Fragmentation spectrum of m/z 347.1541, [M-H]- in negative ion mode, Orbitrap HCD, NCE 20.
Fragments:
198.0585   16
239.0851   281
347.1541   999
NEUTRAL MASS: 348.1620
FORMULA: C17H24N4O2S
FRAGMENTS: 239.0851 C11H15N2O2S-
SMILES: Cc1ccc(S(=O)(=O)NC2CC(Cn3cccn3)C2)cc1N(C)C
